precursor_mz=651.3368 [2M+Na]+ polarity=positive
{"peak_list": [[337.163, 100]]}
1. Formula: C17H22N4O2
2. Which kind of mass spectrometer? Bruker timsTOF Pro 2
3. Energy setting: stepped 20/40/60 eV
4. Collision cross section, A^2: 240.6
